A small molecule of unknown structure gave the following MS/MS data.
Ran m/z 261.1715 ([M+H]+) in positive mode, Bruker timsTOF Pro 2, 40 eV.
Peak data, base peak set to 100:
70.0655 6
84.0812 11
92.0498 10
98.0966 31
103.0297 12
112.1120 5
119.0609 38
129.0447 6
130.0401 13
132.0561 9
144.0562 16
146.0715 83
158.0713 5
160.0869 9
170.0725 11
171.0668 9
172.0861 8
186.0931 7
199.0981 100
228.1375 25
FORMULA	C14H20N4O
SMILES	CC(O)CN1CCN(c2ccc(C#N)nc2)C(C)C1
